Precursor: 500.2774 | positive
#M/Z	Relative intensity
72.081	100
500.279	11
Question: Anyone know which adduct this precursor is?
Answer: [M+H]+
Question: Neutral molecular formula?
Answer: C28H33N7O2
Question: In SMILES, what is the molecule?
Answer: C=CC(=O)Nc1cc(Nc2nccc(-c3cn(C)c4ccccc34)n2)c(OC)cc1N(C)CCN(C)C
Question: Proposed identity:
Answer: osimertinib
Question: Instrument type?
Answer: Orbitrap ID-X
Question: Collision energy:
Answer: 20% (normalized)
